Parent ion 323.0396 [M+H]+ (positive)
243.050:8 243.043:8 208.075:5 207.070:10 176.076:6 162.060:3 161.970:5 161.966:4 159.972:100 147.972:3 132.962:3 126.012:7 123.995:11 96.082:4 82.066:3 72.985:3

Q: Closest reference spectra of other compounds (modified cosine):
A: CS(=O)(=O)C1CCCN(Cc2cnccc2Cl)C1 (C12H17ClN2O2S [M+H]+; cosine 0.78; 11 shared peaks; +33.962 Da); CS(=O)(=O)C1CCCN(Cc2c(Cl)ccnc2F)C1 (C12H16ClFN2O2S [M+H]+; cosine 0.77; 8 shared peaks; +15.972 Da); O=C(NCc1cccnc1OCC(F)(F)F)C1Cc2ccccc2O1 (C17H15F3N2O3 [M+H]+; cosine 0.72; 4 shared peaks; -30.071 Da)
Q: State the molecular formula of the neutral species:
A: C12H16Cl2N2O2S
Q: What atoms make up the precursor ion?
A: C12H17Cl2N2O2S+
Q: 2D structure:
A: CS(=O)(=O)C1CCCN(Cc2cncc(Cl)c2Cl)C1
Q: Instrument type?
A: Bruker timsTOF Pro 2
Q: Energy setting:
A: 40 eV
Q: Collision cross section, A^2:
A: 168.3
